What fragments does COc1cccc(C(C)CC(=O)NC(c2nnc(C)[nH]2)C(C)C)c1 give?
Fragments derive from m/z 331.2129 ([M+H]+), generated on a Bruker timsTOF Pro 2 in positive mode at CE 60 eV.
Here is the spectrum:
79.0545(0.27)
96.0559(0.54)
97.0633(0.27)
103.0545(0.28)
105.0702(0.61)
110.0718(0.29)
135.0810(0.48)
138.1033(1.00)
